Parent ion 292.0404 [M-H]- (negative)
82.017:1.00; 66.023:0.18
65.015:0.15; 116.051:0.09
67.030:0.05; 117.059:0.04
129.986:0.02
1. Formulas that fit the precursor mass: C12H11N3O4S (+2.2 ppm), C13H7N7S (-2.3 ppm), C9H9F2N3O6 (+5.9 ppm); 55 CHNOPSFCl formulas within 10 ppm
2. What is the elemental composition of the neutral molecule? C12H11N3O4S
3. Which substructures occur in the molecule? carboxylic acid, aniline nitrogen, sulfonamide, benzene ring, imidazole
4. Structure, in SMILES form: O=C(O)c1ccc2c(c1)CCN2S(=O)(=O)c1cnc[nH]1
5. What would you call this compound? 1-(1H-imidazole-4-sulfonyl)-2,3-dihydro-1H-indole-5-carboxylic acid
6. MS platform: Bruker timsTOF Pro 2
7. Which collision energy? 60 eV
